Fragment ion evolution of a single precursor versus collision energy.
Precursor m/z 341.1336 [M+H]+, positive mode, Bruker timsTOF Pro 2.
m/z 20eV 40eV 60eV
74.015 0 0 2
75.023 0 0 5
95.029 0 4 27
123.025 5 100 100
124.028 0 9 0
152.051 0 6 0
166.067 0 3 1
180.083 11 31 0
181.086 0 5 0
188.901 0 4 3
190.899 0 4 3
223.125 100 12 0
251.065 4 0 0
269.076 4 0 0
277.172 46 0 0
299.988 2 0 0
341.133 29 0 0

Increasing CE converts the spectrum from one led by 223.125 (C12H16FN2O+) to one led by 123.025 (C7H4FO+).
FRAGMENTS: 223.125 C12H16FN2O+; 180.083 C10H11FNO+; 123.025 C7H4FO+; 95.029 C6H4F+
FORMULA: C16H21FN2O3S
SMILES: O=C(c1ccccc1F)N1CCCN(S(=O)(=O)CC2CC2)CC1
